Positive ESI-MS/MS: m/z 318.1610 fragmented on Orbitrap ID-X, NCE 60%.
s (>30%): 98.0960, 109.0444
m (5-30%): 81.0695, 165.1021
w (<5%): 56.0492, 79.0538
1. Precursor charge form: [M+H]+
2. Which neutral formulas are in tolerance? C17H20FN3O2 (-0.7 ppm), C10H20FN9S (-2.9 ppm), C19H24ClNO (-2.9 ppm), C12H20F5N3O (+3.4 ppm); 16 CHNOPSFCl formulas within 5 ppm
3. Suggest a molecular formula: C17H20FN3O2
4. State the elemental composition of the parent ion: C17H21FN3O2+
5. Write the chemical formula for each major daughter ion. 165.1021 C9H13N2O+; 109.0444 C7H6F+; 98.0960 C6H12N+; 81.0695 C6H9+
6. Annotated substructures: amide, benzene ring, aryl fluoride
7. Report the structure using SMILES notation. Cc1noc(C2(NC(=O)Cc3ccc(F)cc3)CCCCC2)n1
